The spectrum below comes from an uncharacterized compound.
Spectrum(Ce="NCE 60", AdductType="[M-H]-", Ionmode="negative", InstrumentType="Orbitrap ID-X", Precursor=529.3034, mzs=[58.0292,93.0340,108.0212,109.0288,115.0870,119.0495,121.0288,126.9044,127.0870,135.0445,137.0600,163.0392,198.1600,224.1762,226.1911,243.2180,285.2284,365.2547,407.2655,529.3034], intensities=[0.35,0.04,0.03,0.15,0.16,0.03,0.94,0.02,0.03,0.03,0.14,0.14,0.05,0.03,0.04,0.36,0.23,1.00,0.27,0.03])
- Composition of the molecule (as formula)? C28H42N4O6
- Which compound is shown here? Kukoamine A
- Elucidated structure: O=C(CCc1ccc(O)c(O)c1)NCCCNCCCCNCCCNC(=O)CCc1ccc(O)c(O)c1
